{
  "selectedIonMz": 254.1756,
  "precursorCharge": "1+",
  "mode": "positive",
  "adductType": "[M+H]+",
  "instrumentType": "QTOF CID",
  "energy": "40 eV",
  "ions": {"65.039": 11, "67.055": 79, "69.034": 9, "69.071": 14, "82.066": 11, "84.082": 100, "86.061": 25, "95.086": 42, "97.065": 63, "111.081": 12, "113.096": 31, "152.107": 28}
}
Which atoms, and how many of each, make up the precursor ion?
C14H24NO3+
What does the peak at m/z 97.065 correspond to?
C6H9O+
Name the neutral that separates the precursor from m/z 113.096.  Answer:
C7H11NO2
Give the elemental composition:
C14H23NO3
Structural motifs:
amide; methoxy
Structure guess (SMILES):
C1(C(=O)NC2CCCC2OC)CCOC1C(=C)C
